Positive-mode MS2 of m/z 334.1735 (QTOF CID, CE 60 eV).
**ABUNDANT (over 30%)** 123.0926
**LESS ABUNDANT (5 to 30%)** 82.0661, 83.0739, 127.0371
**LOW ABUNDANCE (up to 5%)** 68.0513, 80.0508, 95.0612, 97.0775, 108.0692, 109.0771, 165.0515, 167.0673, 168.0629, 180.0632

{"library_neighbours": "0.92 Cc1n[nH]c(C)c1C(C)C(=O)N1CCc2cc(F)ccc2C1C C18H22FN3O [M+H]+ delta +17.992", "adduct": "[M+H]+", "formula": "C18H21F2N3O", "precursor_ion": "C18H22F2N3O+", "groups": "amide, benzene ring, pyrazole, aryl fluoride", "smiles": "Cc1n[nH]c(C)c1C(C)C(=O)N1CCc2c(F)cc(F)cc2C1C"}
